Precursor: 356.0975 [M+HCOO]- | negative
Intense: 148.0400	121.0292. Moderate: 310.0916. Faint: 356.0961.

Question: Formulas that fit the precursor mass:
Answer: C13H20F3NS2 (+1.2 ppm), C10H19ClFN5OS (+3.2 ppm), C14H17NO7 (-3.9 ppm), C12H16F3NO5 (+4.0 ppm); 21 CHNOPSFCl formulas within 5 ppm
Question: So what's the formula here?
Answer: C14H17NO7
Question: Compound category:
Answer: Organic oxygen compounds > Organooxygen compounds > Carbohydrates and carbohydrate conjugates
Question: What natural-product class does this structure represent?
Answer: Amino acids and Peptides > Amino acid glycosides > Cyanogenic glycosides
Question: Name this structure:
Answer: Ehretioside B
Question: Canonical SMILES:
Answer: N#CCc1ccc(O)cc1OC1OC(CO)C(O)C(O)C1O
Question: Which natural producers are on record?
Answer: Ehretia philippinensis
Question: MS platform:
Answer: Orbitrap ID-X
Question: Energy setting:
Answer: stepped or merged NCE 15/20/60
